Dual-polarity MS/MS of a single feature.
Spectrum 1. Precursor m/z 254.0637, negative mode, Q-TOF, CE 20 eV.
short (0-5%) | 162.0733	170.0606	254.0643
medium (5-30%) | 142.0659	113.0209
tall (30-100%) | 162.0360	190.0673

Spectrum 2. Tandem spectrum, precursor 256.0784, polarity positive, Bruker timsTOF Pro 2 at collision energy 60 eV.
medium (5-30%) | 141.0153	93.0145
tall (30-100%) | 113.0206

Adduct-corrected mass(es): 255.0710 from 254.0637 as [M-H]-, 255.0711 from 256.0784 as [M+H]+.
Formula: C12H11F2NO3
Fragments: from the [M-H]- precursor, 190.0673 C11H9FNO-; 170.0606 C11H8NO-; 162.0360 C9H5FNO-; 113.0209 C6H3F2-
Name: (2R)-1-(2,3-difluorobenzoyl)pyrrolidine-2-carboxylic acid
Smiles: O=C(O)C1CCCN1C(=O)c1cccc(F)c1F
